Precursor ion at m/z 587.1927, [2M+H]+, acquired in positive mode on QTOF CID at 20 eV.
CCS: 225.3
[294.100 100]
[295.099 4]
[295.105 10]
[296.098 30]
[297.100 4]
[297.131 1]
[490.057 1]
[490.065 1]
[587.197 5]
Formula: C14H16ClN3O2
Fragments: 294.100 C14H17ClN3O2+
Rdbe: 8
